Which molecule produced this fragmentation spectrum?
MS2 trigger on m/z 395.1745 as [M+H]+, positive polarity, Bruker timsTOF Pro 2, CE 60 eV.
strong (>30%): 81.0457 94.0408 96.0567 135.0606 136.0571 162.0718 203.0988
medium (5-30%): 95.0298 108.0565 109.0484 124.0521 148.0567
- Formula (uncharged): C19H19FN8O
- Suggested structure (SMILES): Cc1nn(-c2ccccc2F)c(C)c1C1COCCN1c1nccn2nnnc12
